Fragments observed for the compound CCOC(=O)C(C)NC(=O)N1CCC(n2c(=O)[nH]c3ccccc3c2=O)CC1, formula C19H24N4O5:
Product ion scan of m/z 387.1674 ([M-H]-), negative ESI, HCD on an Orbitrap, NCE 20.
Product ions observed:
Intense (>30%): 244.1073,387.1651. Moderate (5-30%): 168.0208,169.0242. Faint (<5%): 175.0502,176.0522.
